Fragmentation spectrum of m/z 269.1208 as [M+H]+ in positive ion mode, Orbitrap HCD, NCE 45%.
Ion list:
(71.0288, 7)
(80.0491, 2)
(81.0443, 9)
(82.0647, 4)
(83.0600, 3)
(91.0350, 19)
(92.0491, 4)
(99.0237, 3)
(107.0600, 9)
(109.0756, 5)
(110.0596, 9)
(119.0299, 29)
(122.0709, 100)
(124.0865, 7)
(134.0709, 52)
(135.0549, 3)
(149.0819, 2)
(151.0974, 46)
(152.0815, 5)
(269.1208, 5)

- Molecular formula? C12H14F2N4O
- Groups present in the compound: amide, pyrimidine
- Connectivity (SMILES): Nc1ncc2c(n1)CCN(C(=O)C1CC1C(F)F)C2
